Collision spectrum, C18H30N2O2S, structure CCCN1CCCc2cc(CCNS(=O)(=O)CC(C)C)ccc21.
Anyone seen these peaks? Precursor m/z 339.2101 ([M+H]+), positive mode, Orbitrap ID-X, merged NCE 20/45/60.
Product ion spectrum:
132.080:74 C9H10N+;
134.096:115 C9H12N+;
146.096:999 C10H12N+;
159.104:31 C11H13N+;
160.112:189 C11H14N+;
164.118:27;
174.128:46 C12H16N+;
188.143:123 C13H18N+;
190.134:60;
202.159:200 C14H20N+;
218.178:36 C14H22N2+;
260.188:80;
339.209:933 C18H31N2O2S+
